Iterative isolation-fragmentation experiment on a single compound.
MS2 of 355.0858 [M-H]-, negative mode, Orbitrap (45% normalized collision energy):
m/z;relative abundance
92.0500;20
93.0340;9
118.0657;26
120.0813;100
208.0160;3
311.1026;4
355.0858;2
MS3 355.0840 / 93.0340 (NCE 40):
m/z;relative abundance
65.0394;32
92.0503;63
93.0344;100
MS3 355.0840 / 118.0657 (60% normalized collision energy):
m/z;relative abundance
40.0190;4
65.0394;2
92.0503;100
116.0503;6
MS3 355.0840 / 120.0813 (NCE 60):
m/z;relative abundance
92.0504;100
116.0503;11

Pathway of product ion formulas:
C19H16ClN2O3-, minus C11H8ClNO3 gives C8H8N-
C19H16ClN2O3-, minus C11H6ClNO3 gives C8H10N-
1. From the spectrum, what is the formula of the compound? C19H17ClN2O3
2. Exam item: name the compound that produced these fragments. Laquinimod
3. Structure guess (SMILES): CCN(C(=O)c1c(O)c2c(Cl)cccc2n(C)c1=O)c1ccccc1
